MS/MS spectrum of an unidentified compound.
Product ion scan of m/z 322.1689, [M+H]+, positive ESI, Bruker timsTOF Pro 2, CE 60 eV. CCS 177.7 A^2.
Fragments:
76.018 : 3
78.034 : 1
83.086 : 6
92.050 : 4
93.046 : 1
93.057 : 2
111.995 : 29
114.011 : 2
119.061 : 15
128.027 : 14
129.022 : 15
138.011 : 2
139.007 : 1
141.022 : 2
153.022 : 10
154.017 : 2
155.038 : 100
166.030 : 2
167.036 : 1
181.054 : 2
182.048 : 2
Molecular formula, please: C17H24ClN3O. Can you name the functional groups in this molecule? amide, aniline nitrogen, pyridine, piperazine, aryl chloride. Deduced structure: CC(C)(CC(=O)N1CCN(c2ncccc2Cl)CC1)C1CC1.
